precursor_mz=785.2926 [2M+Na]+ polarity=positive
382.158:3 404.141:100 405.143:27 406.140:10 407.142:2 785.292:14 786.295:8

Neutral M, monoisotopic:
381.1511
Write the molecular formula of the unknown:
C21H23N3O2S
Instrument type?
Bruker timsTOF Pro 2
Energy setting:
20 eV
CCS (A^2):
274.7
